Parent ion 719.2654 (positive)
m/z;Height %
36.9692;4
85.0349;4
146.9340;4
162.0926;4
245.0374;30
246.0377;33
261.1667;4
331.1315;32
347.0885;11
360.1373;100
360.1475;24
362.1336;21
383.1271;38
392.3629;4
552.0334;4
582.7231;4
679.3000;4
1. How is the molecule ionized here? [2M+H]+
2. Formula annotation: C20H22ClNO3
3. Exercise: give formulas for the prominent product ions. 245.0374 C14H10ClO2+; 162.0926 C10H12NO+
4. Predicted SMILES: CN(CC1CCOC1)C(=O)c1cccc(OCc2ccc(Cl)cc2)c1
5. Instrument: Bruker timsTOF Pro 2
6. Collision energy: 20/40/60 eV combined
7. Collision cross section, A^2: 247.5
